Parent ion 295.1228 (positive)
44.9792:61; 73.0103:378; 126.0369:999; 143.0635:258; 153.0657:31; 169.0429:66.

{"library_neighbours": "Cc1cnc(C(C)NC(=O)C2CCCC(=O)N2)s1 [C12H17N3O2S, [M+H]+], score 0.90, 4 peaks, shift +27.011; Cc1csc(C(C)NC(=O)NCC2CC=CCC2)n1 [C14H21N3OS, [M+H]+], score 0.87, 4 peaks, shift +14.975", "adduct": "[M+H]+", "neutral_mass": "294.1150", "candidate_formulas": "C13H24ClO3P (+1.2 ppm), C13H18N4O2S (+1.6 ppm), C10H19FN4O3S (-2.3 ppm), C12H20ClFN2O3 (+3.0 ppm), C11H23N2O3PS (-4.0 ppm); 16 CHNOPSFCl formulas within 5 ppm", "formula": "C13H18N4O2S", "precursor_ion": "C13H19N4O2S+", "fragments": "169.0429 C7H9N2OS+; 153.0657 C7H9N2O2+; 143.0635 C6H11N2S+; 126.0369 C6H8NS+", "groups": "urea; thiazole", "smiles": "CCc1onc(C)c1NC(=O)NC(C)c1ncc(C)s1", "instrument": "Orbitrap ID-X", "collision_energy": "NCE 15/20/30/60 merged"}
